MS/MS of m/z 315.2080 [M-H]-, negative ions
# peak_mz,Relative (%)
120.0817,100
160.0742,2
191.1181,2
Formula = C19H28N2O2
Smiles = Cc1ccc(NC(=O)CN(C2CC2)C2CCCCC2O)c(C)c1
Instrument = Bruker timsTOF Pro 2
Collision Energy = 40 eV
Ccs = 185.1
